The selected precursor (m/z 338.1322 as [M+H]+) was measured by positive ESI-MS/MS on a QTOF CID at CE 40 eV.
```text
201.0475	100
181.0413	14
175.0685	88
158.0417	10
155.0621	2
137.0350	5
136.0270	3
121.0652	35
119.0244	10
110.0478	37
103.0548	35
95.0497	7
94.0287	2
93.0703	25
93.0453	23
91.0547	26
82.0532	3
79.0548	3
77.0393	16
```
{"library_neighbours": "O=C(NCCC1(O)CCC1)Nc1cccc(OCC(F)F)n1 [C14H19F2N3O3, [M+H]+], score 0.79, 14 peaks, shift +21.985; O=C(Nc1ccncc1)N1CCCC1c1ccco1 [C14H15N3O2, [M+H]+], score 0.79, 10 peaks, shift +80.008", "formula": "C16H17F2N3O3", "rdbe": "9", "smiles": "O=C(Nc1cccc(OCC(F)F)n1)N1CCCC1c1ccco1"}
